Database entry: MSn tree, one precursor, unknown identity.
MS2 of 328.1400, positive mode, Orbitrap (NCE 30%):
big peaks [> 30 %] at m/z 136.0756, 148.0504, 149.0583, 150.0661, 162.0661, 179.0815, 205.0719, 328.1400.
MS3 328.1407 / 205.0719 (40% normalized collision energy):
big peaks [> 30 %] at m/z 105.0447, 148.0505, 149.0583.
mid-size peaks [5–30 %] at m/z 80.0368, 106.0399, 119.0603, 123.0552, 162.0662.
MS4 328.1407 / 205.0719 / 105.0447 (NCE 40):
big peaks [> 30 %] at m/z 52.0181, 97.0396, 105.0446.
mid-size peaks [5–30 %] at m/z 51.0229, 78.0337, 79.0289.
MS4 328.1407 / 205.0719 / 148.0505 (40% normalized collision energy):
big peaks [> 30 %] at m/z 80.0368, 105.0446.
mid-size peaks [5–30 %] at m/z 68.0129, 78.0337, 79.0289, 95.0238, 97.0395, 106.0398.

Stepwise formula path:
C16H18N5O3+, minus C7H9NO gives C9H9N4O2+, minus C3H4N2O2 gives C6H5N2+
C16H18N5O3+, minus C7H9NO gives C9H9N4O2+, minus C2H3NO gives C7H6N3O+
What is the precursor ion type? [M+H]+. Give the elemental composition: C16H17N5O3. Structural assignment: CC1(c2cnccn2)NC(=O)N(Cc2noc3c2CCCC3)C1=O.
